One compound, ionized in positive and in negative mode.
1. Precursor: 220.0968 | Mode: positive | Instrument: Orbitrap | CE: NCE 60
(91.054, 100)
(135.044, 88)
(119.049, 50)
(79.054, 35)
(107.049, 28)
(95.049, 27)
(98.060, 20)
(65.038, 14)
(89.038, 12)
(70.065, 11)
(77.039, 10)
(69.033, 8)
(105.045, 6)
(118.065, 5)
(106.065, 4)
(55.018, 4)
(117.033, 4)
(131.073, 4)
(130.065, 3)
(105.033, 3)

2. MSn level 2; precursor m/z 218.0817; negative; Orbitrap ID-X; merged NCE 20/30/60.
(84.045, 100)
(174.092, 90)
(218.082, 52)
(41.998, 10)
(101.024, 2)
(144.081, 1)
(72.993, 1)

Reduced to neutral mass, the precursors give 219.0895 from 220.0968 as [M+H]+, 219.0890 from 218.0817 as [M-H]-.
1. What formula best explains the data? C12H13NO3
2. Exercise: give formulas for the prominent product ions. from the [M+H]+ precursor, 135.044 C8H7O2+; 119.049 C8H7O+; 107.049 C7H7O+; 91.054 C7H7+; 79.054 C6H7+
3. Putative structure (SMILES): C1CC(=O)N(Cc2cccc(C(=O)O)c2)C1
